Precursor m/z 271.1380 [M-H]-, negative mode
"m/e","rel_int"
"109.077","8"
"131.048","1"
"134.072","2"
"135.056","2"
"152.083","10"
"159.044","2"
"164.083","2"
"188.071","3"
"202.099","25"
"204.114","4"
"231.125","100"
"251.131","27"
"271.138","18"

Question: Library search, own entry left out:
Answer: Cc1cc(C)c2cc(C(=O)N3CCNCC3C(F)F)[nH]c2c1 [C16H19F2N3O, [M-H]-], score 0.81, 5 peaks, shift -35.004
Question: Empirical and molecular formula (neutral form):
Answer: C12H18F2N4O
Question: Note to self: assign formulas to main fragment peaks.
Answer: 251.131 C12H16FN4O-; 231.125 C12H15N4O-; 202.099 C11H12N3O-; 152.083 C7H10N3O-; 109.077 C6H9N2-
Question: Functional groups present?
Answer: amide; secondary amine; piperidine; pyrazole
Question: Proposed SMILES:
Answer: CC(C)c1cc(C(=O)NC2CNCCC2(F)F)n[nH]1
Question: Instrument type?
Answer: Bruker timsTOF Pro 2
Question: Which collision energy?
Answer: 20/40/60 eV combined
Question: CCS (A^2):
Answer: 166.1
